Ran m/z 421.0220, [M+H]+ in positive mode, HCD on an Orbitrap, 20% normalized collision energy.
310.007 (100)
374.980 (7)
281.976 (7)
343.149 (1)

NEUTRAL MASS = 420.0143
FORMULA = C18H17BrN2O3S
PRECURSOR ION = C18H18BrN2O3S+
FRAGMENTS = 374.980 C16H12BrN2O2S+, 310.007 C13H13BrNO3+, 281.976 C11H9BrNO3+
NEUTRAL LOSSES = C2H6O (ethanol) to 374.980
RDBE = 11
SMILES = n1(C)c(CSc2ccccn2)c(C(=O)OCC)c2cc(O)c(Br)cc21
